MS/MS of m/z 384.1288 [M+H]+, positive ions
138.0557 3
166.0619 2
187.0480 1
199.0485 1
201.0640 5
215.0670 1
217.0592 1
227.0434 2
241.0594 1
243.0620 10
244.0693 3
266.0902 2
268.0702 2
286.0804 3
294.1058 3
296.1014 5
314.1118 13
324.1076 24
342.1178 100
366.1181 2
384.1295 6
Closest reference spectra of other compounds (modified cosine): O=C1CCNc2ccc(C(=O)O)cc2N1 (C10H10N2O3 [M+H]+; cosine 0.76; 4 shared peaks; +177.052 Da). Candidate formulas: C16H16F3N5O3 (+2.6 ppm), C16H22ClN5O2S (+8.5 ppm), C17H22ClN3O5 (-8.5 ppm); 120 CHNOPSFCl formulas within 10 ppm. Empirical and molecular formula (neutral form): C16H16F3N5O3. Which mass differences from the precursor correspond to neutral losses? C2H2O (ketene) to 342.1178. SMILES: CC(=O)Nc1ccc(C(F)(F)F)cc1NC(=O)c1cn(C2CCOC2)nn1. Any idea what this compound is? N-[2-acetamido-5-(trifluoromethyl)phenyl]-1-(oxolan-3-yl)-1H-1,2,3-triazole-4-carboxamide. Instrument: Bruker timsTOF Pro 2. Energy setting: 20 eV. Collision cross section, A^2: 181.3.
